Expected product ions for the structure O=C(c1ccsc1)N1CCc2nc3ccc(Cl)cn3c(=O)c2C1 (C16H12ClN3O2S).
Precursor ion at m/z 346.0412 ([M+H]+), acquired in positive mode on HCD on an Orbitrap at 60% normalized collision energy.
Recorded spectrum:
abundant (over 30%): 207.0317 / 191.0367 / 165.0209 / 110.9894
less abundant (5 to 30%): 219.0317 / 179.0367 / 155.0598 / 153.0209 / 130.0049 / 55.0175
low abundance (up to 5%): 156.0676
